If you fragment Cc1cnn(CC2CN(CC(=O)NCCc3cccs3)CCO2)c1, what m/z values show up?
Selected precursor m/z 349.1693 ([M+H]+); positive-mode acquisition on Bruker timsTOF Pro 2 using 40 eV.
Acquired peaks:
moz:194.129 I:86
moz:151.087 I:6
moz:139.087 I:37
moz:121.077 I:19
moz:112.076 I:100
moz:111.027 I:16
moz:84.081 I:7
moz:70.066 I:7
CCS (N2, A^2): 182.3
